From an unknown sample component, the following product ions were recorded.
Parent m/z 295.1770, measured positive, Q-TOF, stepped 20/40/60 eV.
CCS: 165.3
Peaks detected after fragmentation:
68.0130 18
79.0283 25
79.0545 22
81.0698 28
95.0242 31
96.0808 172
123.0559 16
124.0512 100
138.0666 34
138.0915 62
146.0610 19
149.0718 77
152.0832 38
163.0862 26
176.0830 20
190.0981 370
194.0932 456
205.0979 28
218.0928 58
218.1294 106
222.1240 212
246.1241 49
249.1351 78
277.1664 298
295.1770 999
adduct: [M+H]+
neutral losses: H2O (water) to 277.1664; C2H6O (ethanol) to 249.1351
formula: C14H22N4O3
smiles: N(C)C(=O)CC1(O)CCCN(c2cc(OCC)ncn2)C1
